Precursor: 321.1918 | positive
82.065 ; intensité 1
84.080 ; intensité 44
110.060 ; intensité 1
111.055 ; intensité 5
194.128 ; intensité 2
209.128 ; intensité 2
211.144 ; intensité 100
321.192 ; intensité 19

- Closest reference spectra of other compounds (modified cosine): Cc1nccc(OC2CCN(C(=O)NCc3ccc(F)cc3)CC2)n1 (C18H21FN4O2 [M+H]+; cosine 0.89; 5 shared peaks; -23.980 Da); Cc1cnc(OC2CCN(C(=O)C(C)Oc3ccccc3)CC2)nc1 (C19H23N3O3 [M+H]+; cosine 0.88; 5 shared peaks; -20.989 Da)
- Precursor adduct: [M+H]+
- Formula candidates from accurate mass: C14H26F2N4S (-0.3 ppm), C16H24N4O3 (-1.0 ppm), C10H25N8O2P (+2.2 ppm), C16H27ClF2N2 (+4.5 ppm); 11 CHNOPSFCl formulas within 5 ppm
- Elemental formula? C16H24N4O3
- Major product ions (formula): 211.144 C11H19N2O2+, 111.055 C5H7N2O+, 84.080 C5H10N+
- Diagnostic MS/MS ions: 84.080 = tetrahydropyridinium (piperidine type)
- Rings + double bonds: 7
- Structure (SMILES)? Cc1cnc(OC2CCN(C(=O)NCC3CCCO3)CC2)nc1
- MS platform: Orbitrap ID-X
- CE: 15% (normalized)
